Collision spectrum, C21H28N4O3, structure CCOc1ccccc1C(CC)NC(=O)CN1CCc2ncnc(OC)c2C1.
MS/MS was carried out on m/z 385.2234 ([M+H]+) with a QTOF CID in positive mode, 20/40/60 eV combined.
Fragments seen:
(77.039, 4)[C6H5+] (79.055, 4)[C6H7+] (91.055, 18)[C7H7+] (96.045, 5)[C5H6NO+] (107.050, 75)[C7H7O+] (134.073, 3)[C7H8N3+] (135.081, 61)[C9H11O+] (137.072, 20)[C7H9N2O+] (163.112, 100)[C11H15O+] (178.098, 30)[C9H12N3O+] (223.120, 13)[C10H15N4O2+] (385.224, 26)[C21H29N4O3+]
CCS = 201.6
